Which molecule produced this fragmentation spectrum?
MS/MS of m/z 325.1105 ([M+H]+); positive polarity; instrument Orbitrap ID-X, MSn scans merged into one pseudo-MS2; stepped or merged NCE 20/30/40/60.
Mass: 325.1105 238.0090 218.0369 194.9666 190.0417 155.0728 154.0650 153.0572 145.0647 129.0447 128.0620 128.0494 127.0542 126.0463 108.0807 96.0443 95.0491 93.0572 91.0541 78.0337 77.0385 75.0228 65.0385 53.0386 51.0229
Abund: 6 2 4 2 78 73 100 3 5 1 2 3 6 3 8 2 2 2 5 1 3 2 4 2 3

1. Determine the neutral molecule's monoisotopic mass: 324.1029
2. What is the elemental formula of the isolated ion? C19H18ClN2O+
3. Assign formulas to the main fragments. 218.0369 C12H9ClNO+, 190.0417 C11H9ClN+, 155.0728 C11H9N+, 154.0650 C11H8N+, 127.0542 C10H7+, 108.0807 C7H10N+, 91.0541 C7H7+, 65.0385 C5H5+
4. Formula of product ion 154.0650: C11H8N+
5. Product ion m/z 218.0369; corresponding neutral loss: C7H9N
6. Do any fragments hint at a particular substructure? 77.0385 = phenyl
7. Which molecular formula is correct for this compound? C19H17ClN2O
8. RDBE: 12
9. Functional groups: amide; benzene ring; aryl chloride
10. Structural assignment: Cc1ccccc1NC(=O)Cc1cccn1-c1ccc(Cl)cc1
11. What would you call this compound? 2-[1-(4-chlorophenyl)-1H-pyrrol-2-yl]-N-(2-methylphenyl)acetamide
